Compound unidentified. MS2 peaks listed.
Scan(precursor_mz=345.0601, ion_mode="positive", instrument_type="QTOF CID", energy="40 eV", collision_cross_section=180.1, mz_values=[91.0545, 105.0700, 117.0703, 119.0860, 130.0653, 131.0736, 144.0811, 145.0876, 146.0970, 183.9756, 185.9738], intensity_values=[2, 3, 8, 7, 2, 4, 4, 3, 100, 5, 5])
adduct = [M+H]+
formula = C17H17BrN2O
smiles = O=C(CN1CCc2ccccc2C1)Nc1cccc(Br)c1
